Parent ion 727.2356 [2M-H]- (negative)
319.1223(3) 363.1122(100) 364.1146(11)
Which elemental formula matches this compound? C16H20N4O4S
Which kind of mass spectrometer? Bruker timsTOF Pro 2
Which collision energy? 20 eV
CCS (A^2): 261.7
